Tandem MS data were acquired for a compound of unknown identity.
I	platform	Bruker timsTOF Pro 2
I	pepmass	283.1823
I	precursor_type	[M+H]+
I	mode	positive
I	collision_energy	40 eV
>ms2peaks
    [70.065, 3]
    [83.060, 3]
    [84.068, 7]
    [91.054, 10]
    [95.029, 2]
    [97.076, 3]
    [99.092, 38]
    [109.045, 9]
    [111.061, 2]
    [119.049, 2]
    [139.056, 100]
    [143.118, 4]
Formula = C15H23FN2O2
Smiles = CC(O)CN1CCN(Cc2cc(CO)ccc2F)CC1
Name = (2S)-1-(4-{[2-fluoro-5-(hydroxymethyl)phenyl]methyl}piperazin-1-yl)propan-2-ol
